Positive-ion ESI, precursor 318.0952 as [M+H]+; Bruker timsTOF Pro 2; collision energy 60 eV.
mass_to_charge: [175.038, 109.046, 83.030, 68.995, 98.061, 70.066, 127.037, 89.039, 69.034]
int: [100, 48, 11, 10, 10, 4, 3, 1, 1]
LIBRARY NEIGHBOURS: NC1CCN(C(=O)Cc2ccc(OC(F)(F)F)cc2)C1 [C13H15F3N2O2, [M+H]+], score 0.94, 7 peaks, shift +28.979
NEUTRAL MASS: 317.0875
CANDIDATE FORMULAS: C14H14F3NO4 (+1.4 ppm), C9H12FN7O5 (-1.5 ppm), C10H13F2N7OS (+2.8 ppm), C9H17F2N3O5S (+7.0 ppm); 60 CHNOPSFCl formulas within 10 ppm
FORMULA: C14H14F3NO4
SMILES: O=C(O)C1CCN(C(=O)Cc2ccc(OC(F)(F)F)cc2)C1
NAME: 1-{2-[4-(trifluoromethoxy)phenyl]acetyl}pyrrolidine-3-carboxylic acid
